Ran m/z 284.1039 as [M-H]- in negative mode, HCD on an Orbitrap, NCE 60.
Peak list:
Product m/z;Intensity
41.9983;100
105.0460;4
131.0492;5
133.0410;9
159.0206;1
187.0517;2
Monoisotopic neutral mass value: 285.1113
Give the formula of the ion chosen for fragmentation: C15H14N3O3-
Write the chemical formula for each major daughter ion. 133.0410 C7H5N2O-, 41.9983 CNO-
Which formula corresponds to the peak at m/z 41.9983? CNO-
If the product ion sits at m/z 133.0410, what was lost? C8H9NO2
Peaks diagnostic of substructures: 41.9983 = cyanate
What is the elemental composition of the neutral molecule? C15H15N3O3
Hydrogen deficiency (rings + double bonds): 10
Detected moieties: amide; benzene ring
Inferred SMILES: c1cc(NC(=O)C2CC=CCC2)ccc1-c1noc(=O)[nH]1
